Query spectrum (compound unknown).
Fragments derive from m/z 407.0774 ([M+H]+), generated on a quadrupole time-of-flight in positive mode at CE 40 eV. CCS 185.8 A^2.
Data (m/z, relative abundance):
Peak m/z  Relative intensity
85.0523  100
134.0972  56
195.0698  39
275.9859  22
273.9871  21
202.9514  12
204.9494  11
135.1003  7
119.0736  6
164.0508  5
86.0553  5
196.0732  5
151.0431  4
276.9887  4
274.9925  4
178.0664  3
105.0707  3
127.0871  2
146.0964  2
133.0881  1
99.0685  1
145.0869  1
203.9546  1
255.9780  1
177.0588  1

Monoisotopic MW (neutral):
406.0692
Formula, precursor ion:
C19H21BrFN2O2+
For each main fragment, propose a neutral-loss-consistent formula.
273.9871 C10H10BrFNO2+, 195.0698 C10H10FNO2+, 85.0523 C4H7NO+
Suggest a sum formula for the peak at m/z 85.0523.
C4H7NO+
Product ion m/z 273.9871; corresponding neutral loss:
C9H11N
Write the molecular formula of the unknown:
C19H20BrFN2O2
Sum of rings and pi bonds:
10
Can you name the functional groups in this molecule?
amide; tertiary amine; benzene ring; piperazine; aryl fluoride; aryl bromide
Structure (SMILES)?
CN1CCN(C(=O)COc2ccc(F)cc2Br)C(c2ccccc2)C1
